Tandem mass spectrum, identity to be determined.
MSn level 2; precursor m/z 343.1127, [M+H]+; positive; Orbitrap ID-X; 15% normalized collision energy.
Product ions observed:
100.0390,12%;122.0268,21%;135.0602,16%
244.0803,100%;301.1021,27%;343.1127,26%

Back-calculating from [M+H]+, 343.1127 - 1.0073 yields a neutral mass of 342.1054 Da.
Q: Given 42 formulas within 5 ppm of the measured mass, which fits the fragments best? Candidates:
C15H19FN2O4S +1.4 ppm, 100%
C12H20F2N2O5S -2.0 ppm, 91%
C9H20FN6O3PS +4.4 ppm, 100%
Parsimony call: C15H19FN2O4S (+1.4 ppm, RDBE 7) beats C9H20FN6O3PS, which covers the fragments equally but needs more heteroatom kinds.
Given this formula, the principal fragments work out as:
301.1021 C13H18FN2O3S+, loss of ketene (C2H2O)
244.0803 C11H15FNO2S+, loss of C4H5NO2
135.0602 C9H8F+, loss of C6H12N2O4S
122.0268 C3H8NO2S+, loss of C12H12FNO2
100.0390 C4H6NO2+, loss of C11H14FNO2S
The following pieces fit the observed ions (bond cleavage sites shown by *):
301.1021 *NCC(=O)N1CCC(c2ccccc2F)S(=O)(=O)CC1
244.0803 *N1CCC(c2ccccc2F)S(=O)(=O)CC1
135.0602 *CCC(*)c1ccccc1F
100.0390 *C(=O)CNC(C)=O
Everything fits CC(=O)NCC(=O)N1CCC(c2ccccc2F)S(=O)(=O)CC1, a C15H19FN2O4S molecule.
Positional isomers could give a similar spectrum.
